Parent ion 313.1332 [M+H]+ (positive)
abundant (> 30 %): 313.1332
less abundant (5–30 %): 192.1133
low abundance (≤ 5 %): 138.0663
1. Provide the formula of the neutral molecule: C13H20N4O3S
2. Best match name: N-[1-(6-methoxypyrimidin-4-yl)piperidin-4-yl]cyclopropanesulfonamide
3. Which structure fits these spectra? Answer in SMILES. COc1cc(N2CCC(NS(=O)(=O)C3CC3)CC2)ncn1
4. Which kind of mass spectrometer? Orbitrap ID-X
5. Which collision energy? 20% (normalized)
